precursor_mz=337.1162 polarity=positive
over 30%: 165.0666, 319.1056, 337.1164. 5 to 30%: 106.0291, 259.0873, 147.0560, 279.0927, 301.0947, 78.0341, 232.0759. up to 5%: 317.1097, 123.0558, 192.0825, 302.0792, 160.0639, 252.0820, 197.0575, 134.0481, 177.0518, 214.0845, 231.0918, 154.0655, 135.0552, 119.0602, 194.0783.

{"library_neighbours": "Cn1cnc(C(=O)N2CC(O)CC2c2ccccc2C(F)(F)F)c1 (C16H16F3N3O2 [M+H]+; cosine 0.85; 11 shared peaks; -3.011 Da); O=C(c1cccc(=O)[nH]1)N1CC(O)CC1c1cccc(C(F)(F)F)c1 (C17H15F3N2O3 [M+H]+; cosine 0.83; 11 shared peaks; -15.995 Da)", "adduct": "[M+H]+", "formula": "C17H15F3N2O2", "fragments": "319.1056 C17H14F3N2O+; 317.1097 C17H15F2N2O2+; 301.0947 C17H12F3N2+; 279.0927 C17H12FN2O+; 232.0759 C16H10NO+; 165.0666 C8H9N2O2+; 106.0291 C6H4NO+; 78.0341 C5H4N+", "neutral_losses": "H2O (water) to 319.1056, FH (hydrogen fluoride) to 317.1097, H4O2 (two waters) to 301.0947", "smiles": "O=C(c1ccccn1)N1CC(O)CC1c1ccccc1C(F)(F)F", "name": "1-(pyridine-2-carbonyl)-5-[2-(trifluoromethyl)phenyl]pyrrolidin-3-ol", "instrument": "Bruker timsTOF Pro 2", "collision_energy": "20 eV", "ccs": "167.1"}
